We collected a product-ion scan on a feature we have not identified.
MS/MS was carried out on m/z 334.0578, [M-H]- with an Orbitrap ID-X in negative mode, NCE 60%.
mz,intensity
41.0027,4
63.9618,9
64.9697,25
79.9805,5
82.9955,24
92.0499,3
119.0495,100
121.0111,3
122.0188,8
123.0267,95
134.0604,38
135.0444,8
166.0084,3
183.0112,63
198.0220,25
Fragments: 198.0220 C8H8NO3S-; 183.0112 C8H7O3S-; 123.0267 C7H7S-; 119.0495 C8H7O-; 64.9697 HO2S-
Formula: C16H17NO3S2
Smiles: CC(=O)c1cccc(S(=O)(=O)NCC2(c3cccs3)CC2)c1
